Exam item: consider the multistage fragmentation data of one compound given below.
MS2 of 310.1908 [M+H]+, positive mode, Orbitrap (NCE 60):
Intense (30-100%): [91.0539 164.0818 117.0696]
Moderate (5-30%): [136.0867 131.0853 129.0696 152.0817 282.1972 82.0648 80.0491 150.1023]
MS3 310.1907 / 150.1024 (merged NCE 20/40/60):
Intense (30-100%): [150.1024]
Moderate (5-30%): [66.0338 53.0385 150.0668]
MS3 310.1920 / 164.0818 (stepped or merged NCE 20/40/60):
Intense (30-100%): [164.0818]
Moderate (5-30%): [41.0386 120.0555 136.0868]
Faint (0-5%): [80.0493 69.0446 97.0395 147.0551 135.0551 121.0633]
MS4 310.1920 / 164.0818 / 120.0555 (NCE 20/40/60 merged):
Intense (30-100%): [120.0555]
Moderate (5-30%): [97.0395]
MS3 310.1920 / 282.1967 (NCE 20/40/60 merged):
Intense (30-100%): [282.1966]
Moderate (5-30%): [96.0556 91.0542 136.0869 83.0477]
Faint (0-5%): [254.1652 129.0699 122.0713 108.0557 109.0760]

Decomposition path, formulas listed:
C19H24N3O+, minus C11H12O gives C8H12N3+
C19H24N3O+, minus C11H14 gives C8H10N3O+, minus C2H4O gives C6H6N3+
C19H24N3O+, minus CO gives C18H24N3+
Chemical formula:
C19H23N3O
Candidate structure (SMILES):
O=c1c(N2CCC(Cc3ccccc3)CC2)nccn1C1CC1
